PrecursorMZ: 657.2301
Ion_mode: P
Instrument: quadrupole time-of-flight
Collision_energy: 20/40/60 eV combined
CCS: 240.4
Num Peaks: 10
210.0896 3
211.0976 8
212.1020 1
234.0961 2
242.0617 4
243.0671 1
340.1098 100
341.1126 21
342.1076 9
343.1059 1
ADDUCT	[2M+Na]+
FORMULA	C16H19N3O2S
PRECURSOR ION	C32H38N6NaO4S2+
FRAGMENTS	242.0617 C12H13NNaOS+; 210.0896 C12H13NNaO+
SMILES	Cc1ccc(N2CCCC(SCc3noc(C)n3)C2=O)cc1
